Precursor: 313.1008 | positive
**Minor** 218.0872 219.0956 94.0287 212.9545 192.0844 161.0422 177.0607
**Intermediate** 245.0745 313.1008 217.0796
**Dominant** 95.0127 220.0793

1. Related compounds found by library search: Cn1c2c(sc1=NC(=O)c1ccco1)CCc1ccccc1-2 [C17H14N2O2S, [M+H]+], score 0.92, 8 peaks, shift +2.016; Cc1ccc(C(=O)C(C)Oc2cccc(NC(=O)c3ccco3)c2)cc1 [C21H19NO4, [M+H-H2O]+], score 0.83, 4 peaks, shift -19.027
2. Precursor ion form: [M+H]+
3. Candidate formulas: C17H13F5 (-0.7 ppm), C17H16N2O2S (+0.9 ppm), C13H19ClF2O4 (-1.5 ppm), C11H22Cl2N4S (-2.2 ppm), C9H20N4O4S2 (+3.0 ppm); 29 CHNOPSFCl formulas within 5 ppm
4. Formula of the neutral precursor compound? C17H16N2O2S
5. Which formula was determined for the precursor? C17H17N2O2S+
6. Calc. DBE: 11
7. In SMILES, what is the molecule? Cc1ccc(-c2c(C)sc(=NC(=O)c3ccco3)n2C)cc1
8. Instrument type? Orbitrap ID-X
9. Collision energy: 45% (normalized)
